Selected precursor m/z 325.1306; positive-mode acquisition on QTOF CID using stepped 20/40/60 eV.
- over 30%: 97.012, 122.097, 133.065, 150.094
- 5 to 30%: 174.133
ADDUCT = [M+H-CH3OH]+
PRECURSOR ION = C17H17N4O3+
FORMULA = C18H20N4O4
SMILES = COCc1ccc(C2CCCN2C(=O)c2cnc3c(cnn3C)c2O)o1
